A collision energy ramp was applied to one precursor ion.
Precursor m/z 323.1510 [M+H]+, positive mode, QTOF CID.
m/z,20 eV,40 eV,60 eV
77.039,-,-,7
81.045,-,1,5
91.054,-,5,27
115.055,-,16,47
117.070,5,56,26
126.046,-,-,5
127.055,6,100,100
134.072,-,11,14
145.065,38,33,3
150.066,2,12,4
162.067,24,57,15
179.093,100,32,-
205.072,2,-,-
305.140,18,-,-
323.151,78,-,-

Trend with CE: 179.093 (C8H11N4O+) dominant early, 127.055 (C10H7+) dominant late.
Q: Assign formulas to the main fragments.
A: 305.140 C18H17N4O+, 179.093 C8H11N4O+, 162.067 C8H8N3O+, 150.066 C7H8N3O+, 145.065 C10H9O+, 134.072 C7H8N3+, 127.055 C10H7+, 117.070 C9H9+
Q: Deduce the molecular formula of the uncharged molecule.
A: C18H18N4O2
Q: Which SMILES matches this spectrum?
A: O=C(NCCc1nnc(-c2ccco2)[nH]1)C1CC1c1ccccc1
